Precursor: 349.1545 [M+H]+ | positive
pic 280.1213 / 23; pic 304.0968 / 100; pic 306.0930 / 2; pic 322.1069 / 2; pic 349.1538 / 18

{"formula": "C16H21ClN6O", "fragments": "304.0968 C14H15ClN5O+, 280.1213 C14H19ClN3O+", "smiles": "CN(C)C(=O)c1cnc(N2CCC(Cn3cncn3)CC2)c(Cl)c1", "instrument": "Bruker timsTOF Pro 2", "collision_energy": "20 eV", "ccs": "173.8"}
